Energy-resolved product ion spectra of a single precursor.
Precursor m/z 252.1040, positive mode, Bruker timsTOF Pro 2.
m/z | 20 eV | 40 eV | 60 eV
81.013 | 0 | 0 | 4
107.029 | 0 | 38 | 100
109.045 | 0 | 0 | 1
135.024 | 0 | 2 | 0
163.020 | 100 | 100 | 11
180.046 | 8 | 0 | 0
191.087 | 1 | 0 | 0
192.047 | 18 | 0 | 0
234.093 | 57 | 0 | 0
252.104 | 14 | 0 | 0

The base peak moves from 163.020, C9H4FO2+, at the lowest energy to 107.029, C7H4F+, at the highest.
ADDUCT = [M+H]+
FRAGMENTS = 234.093 C13H13FNO2+, 192.047 C10H7FNO2+, 163.020 C9H4FO2+, 107.029 C7H4F+
FORMULA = C13H14FNO3
SMILES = CC(CO)CNC(=O)c1cc2cccc(F)c2o1
